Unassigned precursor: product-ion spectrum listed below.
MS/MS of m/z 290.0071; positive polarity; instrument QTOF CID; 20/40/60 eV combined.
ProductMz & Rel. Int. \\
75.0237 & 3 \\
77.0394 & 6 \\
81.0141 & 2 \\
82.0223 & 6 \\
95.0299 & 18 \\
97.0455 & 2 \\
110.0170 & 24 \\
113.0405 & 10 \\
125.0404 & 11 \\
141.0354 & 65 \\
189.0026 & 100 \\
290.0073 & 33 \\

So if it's [M+H]+, the molecule itself is 290.0071 - 1.0073 = 288.9998 Da.
Formula: C9H8FN3O3S2, +2.5 ppm, RDBE 7 (one of 48 candidates at 10 ppm).
Fragment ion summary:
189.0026 C7H6FO3S+, loss of C2H3N3S
125.0404 C7H6FO+, loss of C2H3N3O2S2
113.0405 C6H6FO+, loss of C3H3N3O2S2
95.0299 C6H4F+, loss of C3H5N3O3S2
82.0223 C5H3F+, loss of C4H6N3O3S2
Suggested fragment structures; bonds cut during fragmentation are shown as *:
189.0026 *S(=O)(=O)c1ccc(OC)cc1F
125.0404 *c1ccc(OC)cc1F
113.0405 *Oc1ccc(*)c(F)c1
95.0299 *c1ccc(*)c(F)c1
Formula C9H8FN3O3S2 - structure COc1ccc(S(=O)(=O)Nc2nncs2)c(F)c1.
